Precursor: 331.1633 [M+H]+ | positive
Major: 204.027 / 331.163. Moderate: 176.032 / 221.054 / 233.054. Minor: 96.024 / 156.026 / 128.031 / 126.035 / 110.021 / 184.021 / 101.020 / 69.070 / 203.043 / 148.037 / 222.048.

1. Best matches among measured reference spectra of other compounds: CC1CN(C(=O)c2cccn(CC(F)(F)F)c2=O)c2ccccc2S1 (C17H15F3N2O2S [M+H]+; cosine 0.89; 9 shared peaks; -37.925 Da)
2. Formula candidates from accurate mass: C16H21F3N2O2 (+1.5 ppm), C12H28FN2O3PS (+5.4 ppm), C18H22N2O4 (-5.9 ppm), C19H18N6 (-9.9 ppm); 45 CHNOPSFCl formulas within 10 ppm
3. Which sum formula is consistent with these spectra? C16H21F3N2O2
4. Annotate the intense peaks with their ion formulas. 221.054 C8H8F3N2O2+, 204.027 C8H5F3NO2+, 176.032 C7H5F3NO+
5. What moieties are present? amide, pyridine, piperidine, trifluoromethyl
6. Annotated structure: CC1CC(C)C(C)N(C(=O)c2cccn(CC(F)(F)F)c2=O)C1
7. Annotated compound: 1-(2,2,2-trifluoroethyl)-3-(2,3,5-trimethylpiperidine-1-carbonyl)-1,2-dihydropyridin-2-one
8. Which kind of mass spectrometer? Bruker timsTOF Pro 2
9. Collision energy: 20/40/60 eV combined
10. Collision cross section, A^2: 168.6
